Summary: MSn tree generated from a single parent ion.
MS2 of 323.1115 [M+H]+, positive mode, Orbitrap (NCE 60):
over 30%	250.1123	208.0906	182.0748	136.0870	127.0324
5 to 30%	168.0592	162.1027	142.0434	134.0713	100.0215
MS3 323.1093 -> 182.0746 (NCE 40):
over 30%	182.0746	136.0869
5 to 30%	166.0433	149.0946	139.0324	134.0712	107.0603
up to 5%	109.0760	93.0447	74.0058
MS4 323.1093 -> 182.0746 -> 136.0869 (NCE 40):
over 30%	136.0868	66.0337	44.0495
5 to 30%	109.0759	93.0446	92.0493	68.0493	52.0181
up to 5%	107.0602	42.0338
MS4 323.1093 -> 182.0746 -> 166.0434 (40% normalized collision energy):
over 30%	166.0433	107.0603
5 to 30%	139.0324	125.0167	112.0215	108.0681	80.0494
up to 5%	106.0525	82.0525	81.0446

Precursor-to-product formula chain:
C13H19N6S2+ -(C5H7N3S)-> C8H12N3S+ -(CH2S)-> C7H10N3+
C13H19N6S2+ -(C5H7N3S)-> C8H12N3S+ -(CH4)-> C7H8N3S+
Question: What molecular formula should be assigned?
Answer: C13H18N6S2
Question: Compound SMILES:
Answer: CSc1nc(C)cc(N2CCN(c3nc(C)ns3)CC2)n1
Question: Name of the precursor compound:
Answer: 4-methyl-6-[4-(3-methyl-1,2,4-thiadiazol-5-yl)piperazin-1-yl]-2-(methylsulfanyl)pyrimidine
